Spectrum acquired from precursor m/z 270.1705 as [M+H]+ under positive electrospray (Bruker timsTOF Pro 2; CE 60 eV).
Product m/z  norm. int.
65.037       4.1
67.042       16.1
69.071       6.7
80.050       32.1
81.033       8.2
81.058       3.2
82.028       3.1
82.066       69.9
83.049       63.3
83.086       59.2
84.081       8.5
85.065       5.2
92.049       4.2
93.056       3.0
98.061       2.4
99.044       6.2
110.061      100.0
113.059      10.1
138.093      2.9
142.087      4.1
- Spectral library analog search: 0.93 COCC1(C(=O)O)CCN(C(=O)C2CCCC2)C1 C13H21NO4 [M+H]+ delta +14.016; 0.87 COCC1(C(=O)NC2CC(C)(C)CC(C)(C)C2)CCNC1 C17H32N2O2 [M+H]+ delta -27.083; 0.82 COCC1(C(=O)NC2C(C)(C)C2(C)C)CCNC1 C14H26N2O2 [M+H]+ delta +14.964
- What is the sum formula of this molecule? C14H23NO4
- Key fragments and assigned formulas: 113.059 C6H9O2+, 110.061 C6H8NO+, 84.081 C5H10N+, 83.086 C6H11+, 83.049 C5H7O+, 82.066 C5H8N+, 80.050 C5H6N+, 67.042 C4H5N+
- If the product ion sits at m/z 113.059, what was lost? C8H15NO2
- SMILES: C=C(C)CC(C)C(=O)N1CCC(COC)(C(=O)O)C1
- Record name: 1-(2,4-dimethylpent-4-enoyl)-3-(methoxymethyl)pyrrolidine-3-carboxylic acid
